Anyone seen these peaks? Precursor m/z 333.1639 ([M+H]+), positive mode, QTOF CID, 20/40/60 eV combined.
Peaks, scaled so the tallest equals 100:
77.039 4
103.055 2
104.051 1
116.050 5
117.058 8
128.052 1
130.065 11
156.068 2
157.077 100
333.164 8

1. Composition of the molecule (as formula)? C18H24N2O2S
2. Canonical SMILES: O=S(=O)(CCCC1CCCC1)Cc1ccn(-c2ccccc2)n1
